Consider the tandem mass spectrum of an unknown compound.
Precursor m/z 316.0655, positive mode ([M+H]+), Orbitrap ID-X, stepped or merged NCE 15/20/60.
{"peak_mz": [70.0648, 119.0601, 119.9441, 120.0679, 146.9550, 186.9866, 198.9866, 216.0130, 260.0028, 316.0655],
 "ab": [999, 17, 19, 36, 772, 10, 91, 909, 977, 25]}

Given [M+H]+, one obtains M = 316.0655 - 1.0073 = 315.0582 Da.
Allowing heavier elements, C12H18BrN3O2 fits at 0.0 ppm (RDBE 5).
Fragment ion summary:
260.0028 C8H11BrN3O2+, loss of butene (C4H8)
216.0130 C7H11BrN3+, loss of a Boc group, as isobutene + CO2 (C5H8O2)
198.9866 C7H8BrN2+, loss of C5H11NO2
146.9550 C3H4BrN2+, loss of C9H15NO2
70.0648 C4H8N+, loss of C8H11BrN2O2; pyrrolinium (proline/pyrrolidine immonium)
Annotation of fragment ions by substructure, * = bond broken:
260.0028 *OC(=O)N1CCCC1c1ncc(Br)[nH]1
216.0130 *N1CCCC1c1ncc(Br)[nH]1
198.9866 *CCCC(*)c1ncc(Br)[nH]1
146.9550 *c1ncc(Br)[nH]1
The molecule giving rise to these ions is CC(C)(C)OC(=O)N1CCCC1c1ncc(Br)[nH]1 (C12H18BrN3O2).
